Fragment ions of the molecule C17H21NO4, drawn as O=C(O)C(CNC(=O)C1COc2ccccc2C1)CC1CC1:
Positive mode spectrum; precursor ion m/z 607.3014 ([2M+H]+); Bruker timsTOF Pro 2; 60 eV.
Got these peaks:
79.0546 34
81.0701 18
98.0975 26
99.1022 19
108.0830 16
109.0657 84
126.0930 100
133.0659 97
161.0609 75
178.0887 60
179.0710 19
190.0865 19
191.1083 23
286.1439 42
